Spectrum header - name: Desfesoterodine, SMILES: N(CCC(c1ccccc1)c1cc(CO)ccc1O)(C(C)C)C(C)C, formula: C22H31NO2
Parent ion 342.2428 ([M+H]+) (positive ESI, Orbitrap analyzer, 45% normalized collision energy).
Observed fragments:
60.0806 4 C3H10N+
72.0806 14 C4H10N+
91.0540 15 C7H7+
105.0697 6 C8H9+
107.0490 8 C7H7O+
117.0697 7 C9H9+
133.0646 20 C9H9O+
137.0596 12 C8H9O2+
145.0645 6 C10H9O+
163.0752 18 C10H11O2+
167.0853 8 C13H11+
195.0802 47 C14H11O+
205.1009 5 C16H13+
213.0908 19 C14H13O2+
223.1115 100 C16H15O+
300.1953 5 C19H26NO2+
